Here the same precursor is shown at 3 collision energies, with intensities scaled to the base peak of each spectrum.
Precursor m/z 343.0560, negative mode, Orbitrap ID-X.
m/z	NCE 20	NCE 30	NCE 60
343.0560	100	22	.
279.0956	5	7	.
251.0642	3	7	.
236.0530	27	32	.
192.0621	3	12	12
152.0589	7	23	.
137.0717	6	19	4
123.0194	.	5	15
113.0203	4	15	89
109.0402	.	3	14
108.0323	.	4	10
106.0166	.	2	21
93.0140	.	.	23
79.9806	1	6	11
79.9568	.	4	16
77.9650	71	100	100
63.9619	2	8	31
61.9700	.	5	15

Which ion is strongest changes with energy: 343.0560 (C14H13F2N2O4S-) at the low end, 77.9650 (NO2S-) at the high end.
{"adduct": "[M-H]-", "fragments": "236.0530 C12H8F2NO2-, 192.0621 C11H8F2N-, 152.0589 C7H8N2O2-, 137.0717 C7H9N2O-, 113.0203 C6H3F2-, 93.0140 C6H2F-, 79.9806 H2NO2S-, 79.9568 O3S-", "formula": "C14H14F2N2O4S", "name": "3,5-DIFLUOROBENZYL 2-ETHYL-5-METHYL-2H-1,2,6-THIADIAZINE-4-CARBOXYLATE 1,1-DIOXIDE", "smiles": "c1(F)cc(F)cc(COC(=O)C2=CN(CC)S(=O)(=O)N=C2C)c1"}
